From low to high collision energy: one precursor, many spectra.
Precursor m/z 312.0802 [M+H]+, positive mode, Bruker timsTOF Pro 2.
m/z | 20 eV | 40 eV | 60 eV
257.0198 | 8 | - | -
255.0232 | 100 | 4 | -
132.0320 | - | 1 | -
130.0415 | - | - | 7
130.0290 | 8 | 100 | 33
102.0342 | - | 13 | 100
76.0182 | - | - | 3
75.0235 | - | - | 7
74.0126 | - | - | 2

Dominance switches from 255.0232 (C13H7N2O2S+) to 102.0342 (C7H4N+) across the collision energy range.
- Formula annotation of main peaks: 255.0232 C13H7N2O2S+, 130.0290 C8H4NO+, 102.0342 C7H4N+
- Elemental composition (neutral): C16H13N3O2S
- Structure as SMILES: N#Cc1cccc(C(=O)Nc2sccc2C(=O)NC2CC2)c1
